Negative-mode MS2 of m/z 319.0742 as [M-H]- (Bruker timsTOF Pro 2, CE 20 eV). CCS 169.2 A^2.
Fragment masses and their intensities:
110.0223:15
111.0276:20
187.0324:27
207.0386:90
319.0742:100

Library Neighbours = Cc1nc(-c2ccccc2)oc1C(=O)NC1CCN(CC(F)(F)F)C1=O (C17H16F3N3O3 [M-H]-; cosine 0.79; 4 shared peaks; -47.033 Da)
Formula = C13H15F3N2O2S
Precursor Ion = C13H14F3N2O2S-
Fragments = 207.0386 C7H6F3N2O2-, 187.0324 C7H5F2N2O2-, 111.0276 C6H7S-, 110.0223 C3H3F3N-
Smiles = CCc1ccsc1C(=O)NC1CCN(CC(F)(F)F)C1=O
